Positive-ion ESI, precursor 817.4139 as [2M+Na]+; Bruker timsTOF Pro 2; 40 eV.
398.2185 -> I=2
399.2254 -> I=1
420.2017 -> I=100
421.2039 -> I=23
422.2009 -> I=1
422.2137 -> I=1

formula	C21H27N5O3
rdbe	11
